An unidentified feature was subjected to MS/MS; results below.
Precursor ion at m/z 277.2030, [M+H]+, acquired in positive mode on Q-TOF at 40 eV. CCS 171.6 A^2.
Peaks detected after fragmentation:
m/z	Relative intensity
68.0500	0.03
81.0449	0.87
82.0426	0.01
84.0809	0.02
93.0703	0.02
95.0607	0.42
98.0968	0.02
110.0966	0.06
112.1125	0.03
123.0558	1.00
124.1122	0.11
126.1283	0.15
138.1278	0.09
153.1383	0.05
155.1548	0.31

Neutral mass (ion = [M+H]+): 277.2030 - 1.0073 = 276.1957 Da.
For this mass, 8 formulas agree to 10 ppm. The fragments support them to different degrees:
C12H25FN4O2 -1.6 ppm, 28%
C15H24N4O +2.6 ppm, 100%
C13H29N2O2P -3.4 ppm, 28%
C8H21FN10 +8.2 ppm, 54%
C12H28N4OS -9.6 ppm, 28%
m/z 155.1548 is explained by C15H24N4O as C9H19N2+; no subformula of C8H21FN10 matches it.
Record: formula C15H24N4O; mass accuracy +2.6 ppm; RDBE 6; chosen by fragment support.
Explaining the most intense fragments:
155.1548 C9H19N2+, loss of C6H6N2O
138.1278 C9H16N+, loss of C6H9N3O
126.1283 C8H16N+, loss of C7H9N3O
124.1122 C8H14N+, loss of C7H11N3O
123.0558 C6H7N2O+, loss of C9H18N2
95.0607 C5H7N2+, loss of C10H18N2O
81.0449 C4H5N2+, loss of C11H20N2O
Verdict: CN1CCCC2(CCN(C(=O)CCc3c[nH]cn3)C2)C1 (formula C15H24N4O).
